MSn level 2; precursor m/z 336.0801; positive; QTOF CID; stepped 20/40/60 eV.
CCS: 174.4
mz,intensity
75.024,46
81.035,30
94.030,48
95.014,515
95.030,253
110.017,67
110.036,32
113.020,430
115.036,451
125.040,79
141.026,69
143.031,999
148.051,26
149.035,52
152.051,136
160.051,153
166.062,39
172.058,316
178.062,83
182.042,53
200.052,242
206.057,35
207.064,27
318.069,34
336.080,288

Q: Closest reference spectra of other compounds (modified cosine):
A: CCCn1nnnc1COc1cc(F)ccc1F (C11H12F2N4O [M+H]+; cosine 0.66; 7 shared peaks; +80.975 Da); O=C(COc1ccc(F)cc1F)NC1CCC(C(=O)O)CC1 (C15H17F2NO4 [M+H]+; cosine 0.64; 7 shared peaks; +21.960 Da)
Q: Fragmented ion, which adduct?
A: [M+H]+
Q: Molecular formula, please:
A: C15H11F2N3O4
Q: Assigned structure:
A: O=C(COc1ccc(F)cc1F)NCc1noc(-c2ccco2)n1
Q: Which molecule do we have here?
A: 2-(2,4-difluorophenoxy)-N-{[5-(furan-2-yl)-1,2,4-oxadiazol-3-yl]methyl}acetamide
